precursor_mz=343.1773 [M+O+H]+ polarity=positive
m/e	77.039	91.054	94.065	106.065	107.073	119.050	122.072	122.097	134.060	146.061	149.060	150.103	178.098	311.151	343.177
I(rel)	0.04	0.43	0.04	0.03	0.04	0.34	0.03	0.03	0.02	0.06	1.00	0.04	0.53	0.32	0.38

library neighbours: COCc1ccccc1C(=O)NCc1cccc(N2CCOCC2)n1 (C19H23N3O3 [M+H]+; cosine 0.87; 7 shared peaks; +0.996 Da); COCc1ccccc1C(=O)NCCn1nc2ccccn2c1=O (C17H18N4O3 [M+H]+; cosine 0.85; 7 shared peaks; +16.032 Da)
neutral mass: 326.1743
candidate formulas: C15H23FN4O3 (-1.0 ppm), C18H22N4O2 (+2.6 ppm), C15H26ClF3N2 (+4.4 ppm), C13H22F4N4O (+6.5 ppm); 33 CHNOPSFCl formulas within 10 ppm
formula: C18H22N4O2
diagnostic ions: 91.054 = benzyl/tropylium; 77.039 = phenyl
smiles: CCNc1cc2c(nn1)CCN(C(=O)c1ccccc1COC)C2
instrument: Bruker timsTOF Pro 2
collision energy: 20/40/60 eV combined
ccs: 184.1
